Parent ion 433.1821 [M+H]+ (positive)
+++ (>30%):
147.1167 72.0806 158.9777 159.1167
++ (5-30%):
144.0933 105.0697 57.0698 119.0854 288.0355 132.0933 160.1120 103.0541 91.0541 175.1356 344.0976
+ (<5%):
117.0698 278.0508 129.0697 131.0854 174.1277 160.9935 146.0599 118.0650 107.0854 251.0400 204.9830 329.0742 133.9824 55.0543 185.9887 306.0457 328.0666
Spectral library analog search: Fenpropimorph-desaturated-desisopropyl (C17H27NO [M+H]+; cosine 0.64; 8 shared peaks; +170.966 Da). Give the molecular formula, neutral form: C22H29ClN4OS. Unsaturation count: 10. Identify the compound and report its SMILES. CSc1ncc(Cl)c(C(=O)NCC(c2ccc(C(C)(C)C)cc2)N2CCCC2)n1. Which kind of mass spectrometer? Orbitrap ID-X. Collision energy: 60% (normalized).
